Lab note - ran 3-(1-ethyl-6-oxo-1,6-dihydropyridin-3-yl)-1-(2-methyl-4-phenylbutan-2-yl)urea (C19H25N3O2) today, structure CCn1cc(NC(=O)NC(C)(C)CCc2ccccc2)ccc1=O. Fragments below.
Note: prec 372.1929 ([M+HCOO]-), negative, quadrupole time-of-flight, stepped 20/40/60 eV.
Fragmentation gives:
strong (>30%): 108.0330 [C5H4N2O-] 137.0720 [C7H9N2O-] 326.1877 [C19H24N3O2-]
CCS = 198.9
